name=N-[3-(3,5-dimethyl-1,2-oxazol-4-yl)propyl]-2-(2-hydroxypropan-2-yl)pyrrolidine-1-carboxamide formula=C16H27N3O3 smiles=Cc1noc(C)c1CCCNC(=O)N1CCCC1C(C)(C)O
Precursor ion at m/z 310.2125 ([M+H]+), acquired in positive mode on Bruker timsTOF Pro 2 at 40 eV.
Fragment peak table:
84.0812 87
95.0864 66
96.0812 47
97.0894 68
112.1129 999
181.0980 39
Collision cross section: 167.8
